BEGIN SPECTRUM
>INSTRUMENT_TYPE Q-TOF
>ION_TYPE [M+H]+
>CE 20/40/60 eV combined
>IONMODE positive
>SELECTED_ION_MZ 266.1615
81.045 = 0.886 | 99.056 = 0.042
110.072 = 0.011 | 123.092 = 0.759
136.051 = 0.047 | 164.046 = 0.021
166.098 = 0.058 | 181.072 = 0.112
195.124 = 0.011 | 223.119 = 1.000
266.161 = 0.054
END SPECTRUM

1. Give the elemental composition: C12H19N5O2
2. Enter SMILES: CC(C)n1ccc(CNC(=O)C2CN(C)C(=O)N2)n1
